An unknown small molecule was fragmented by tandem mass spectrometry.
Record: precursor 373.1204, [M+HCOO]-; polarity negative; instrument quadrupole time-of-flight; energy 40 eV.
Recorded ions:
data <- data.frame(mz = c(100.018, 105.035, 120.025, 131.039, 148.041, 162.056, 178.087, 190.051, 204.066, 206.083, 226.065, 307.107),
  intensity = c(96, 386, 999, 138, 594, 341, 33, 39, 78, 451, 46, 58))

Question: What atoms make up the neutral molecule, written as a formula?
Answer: C18H17FN2O3
Question: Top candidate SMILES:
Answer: CC(O)CNC(=O)c1cccc(OCc2ccc(C#N)c(F)c2)c1
Question: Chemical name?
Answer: 3-[(4-cyano-3-fluorophenyl)methoxy]-N-(2-hydroxypropyl)benzamide
